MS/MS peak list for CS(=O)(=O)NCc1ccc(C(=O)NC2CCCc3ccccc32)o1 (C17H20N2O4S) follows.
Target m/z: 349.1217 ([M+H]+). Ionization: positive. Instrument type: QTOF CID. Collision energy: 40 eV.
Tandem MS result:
91.055 (134), 112.040 (28), 116.062 (22), 122.024 (272), 124.040 (57), 129.070 (37), 131.086 (999), 202.017 (243), 204.015 (22)
Ion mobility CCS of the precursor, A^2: 177.4
